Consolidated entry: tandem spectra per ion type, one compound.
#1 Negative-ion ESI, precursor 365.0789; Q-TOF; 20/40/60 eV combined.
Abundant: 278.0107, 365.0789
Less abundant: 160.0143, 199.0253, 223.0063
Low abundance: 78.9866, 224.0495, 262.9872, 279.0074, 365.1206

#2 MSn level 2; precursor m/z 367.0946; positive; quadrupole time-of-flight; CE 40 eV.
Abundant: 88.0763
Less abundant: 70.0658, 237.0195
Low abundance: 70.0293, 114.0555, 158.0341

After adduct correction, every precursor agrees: 366.0862 from 365.0789 as [M-H]-; 366.0873 from 367.0946 as [M+H]+.
FORMULA	C14H17F3N2O4S
FRAGMENTS	from the [M-H]- precursor, 278.0107 C10H7F3NO3S-; 78.9866 CH3O2S-
SMILES	C1CN(C(=O)NCc2cc(C(F)(F)F)cc(S(C)(=O)=O)c2)CCO1
